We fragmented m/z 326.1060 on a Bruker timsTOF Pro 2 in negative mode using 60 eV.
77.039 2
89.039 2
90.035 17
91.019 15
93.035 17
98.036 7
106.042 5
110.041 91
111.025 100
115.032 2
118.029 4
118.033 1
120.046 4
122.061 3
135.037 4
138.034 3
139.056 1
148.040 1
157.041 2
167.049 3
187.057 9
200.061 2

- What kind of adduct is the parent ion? [M-H]-
- Proposed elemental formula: C16H14FN5O2
- Parent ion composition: C16H13FN5O2-
- Tentative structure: O=C(Cn1cnnn1)NCc1ccccc1Oc1ccccc1F
